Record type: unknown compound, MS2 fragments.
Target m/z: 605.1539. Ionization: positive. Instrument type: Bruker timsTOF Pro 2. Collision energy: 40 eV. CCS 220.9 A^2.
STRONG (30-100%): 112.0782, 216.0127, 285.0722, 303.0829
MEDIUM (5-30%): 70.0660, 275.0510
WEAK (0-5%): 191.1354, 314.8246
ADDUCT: [2M+H]+
FORMULA: C12H15FN2O4S
SMILES: CC(=O)Nc1cc(S(=O)(=O)NC2CCOC2)ccc1F
